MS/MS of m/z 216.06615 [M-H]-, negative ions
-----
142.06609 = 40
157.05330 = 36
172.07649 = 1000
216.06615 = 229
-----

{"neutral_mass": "217.0739", "formula": "C12H11NO3", "groups": "carboxylic acid; methoxy; benzene ring; pyridine", "smiles": "COc1ccc2nc(C)cc(C(=O)O)c2c1", "instrument": "Orbitrap ID-X", "collision_energy": "15% (normalized)"}
